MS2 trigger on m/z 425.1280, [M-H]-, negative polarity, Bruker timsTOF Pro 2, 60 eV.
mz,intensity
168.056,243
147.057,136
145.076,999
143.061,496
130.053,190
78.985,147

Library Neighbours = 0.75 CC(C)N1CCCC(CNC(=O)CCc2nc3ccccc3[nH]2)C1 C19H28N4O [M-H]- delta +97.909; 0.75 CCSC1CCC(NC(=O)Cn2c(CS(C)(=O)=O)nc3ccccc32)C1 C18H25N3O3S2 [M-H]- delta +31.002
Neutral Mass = 426.1362
Formula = C21H22N4O4S
Rdbe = 13
Groups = amide; lactam; sulfone; benzene ring; imidazole
Smiles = CS(=O)(=O)Cc1nc2ccccc2n1CC(=O)NC1CC(=O)N(c2ccccc2)C1
